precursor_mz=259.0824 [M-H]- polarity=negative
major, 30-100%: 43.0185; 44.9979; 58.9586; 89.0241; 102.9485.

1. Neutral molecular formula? C11H16O7
2. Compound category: Organic acids and derivatives > Carboxylic acids and derivatives > Dicarboxylic acids and derivatives
3. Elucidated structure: COC(=O)C1=CC(O)C(O)C(OC(C)C(=O)O)C1
4. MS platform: Orbitrap ID-X
5. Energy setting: NCE 60%
